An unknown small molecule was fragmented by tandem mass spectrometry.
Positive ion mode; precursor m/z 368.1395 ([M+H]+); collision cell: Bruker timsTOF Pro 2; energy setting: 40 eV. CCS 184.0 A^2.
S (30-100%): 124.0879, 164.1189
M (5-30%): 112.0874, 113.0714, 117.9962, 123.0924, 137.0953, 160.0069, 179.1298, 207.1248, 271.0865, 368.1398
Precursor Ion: C15H22N5O4S+
Formula: C15H21N5O4S
Groups: lactam; sulfonamide; pyrazole
Smiles: c1(C)noc(C)c1S(=O)(=O)NC1CCCN(c2cc(C)nn2C)C1=O
